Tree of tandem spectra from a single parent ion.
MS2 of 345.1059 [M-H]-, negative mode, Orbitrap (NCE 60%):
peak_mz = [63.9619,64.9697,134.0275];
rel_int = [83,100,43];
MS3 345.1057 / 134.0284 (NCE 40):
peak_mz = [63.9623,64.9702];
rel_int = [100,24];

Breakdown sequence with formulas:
C13H21N4O3S2-, minus C9H13N3OS gives C4H8NO2S-
Molecular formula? C13H22N4O3S2
Suggested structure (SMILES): CSCC(C)(O)CNc1ccc(S(=O)(=O)NCC2CC2)nn1
